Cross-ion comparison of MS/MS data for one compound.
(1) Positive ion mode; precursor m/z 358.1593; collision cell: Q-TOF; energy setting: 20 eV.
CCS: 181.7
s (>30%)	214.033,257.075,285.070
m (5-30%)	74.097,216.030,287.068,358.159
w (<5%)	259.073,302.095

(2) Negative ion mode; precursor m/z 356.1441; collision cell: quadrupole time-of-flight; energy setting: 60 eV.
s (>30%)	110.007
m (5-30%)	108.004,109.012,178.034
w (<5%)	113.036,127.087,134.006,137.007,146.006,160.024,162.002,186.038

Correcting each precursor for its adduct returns 357.1520 from 358.1593 as [M+H]+, 357.1514 from 356.1441 as [M-H]-.
Formula: C19H23N3O2S
Fragments: from the [M+H]+ precursor, 285.070 C15H13N2O2S+, 257.075 C14H13N2OS+, 214.033 C12H8NOS+, 74.097 C4H12N+
Smiles: CC(NC(=O)c1ccc(Sc2ccccn2)cc1)C(=O)NC(C)(C)C
Name: N-tert-butyl-2-{[4-(pyridin-2-ylsulfanyl)phenyl]formamido}propanamide
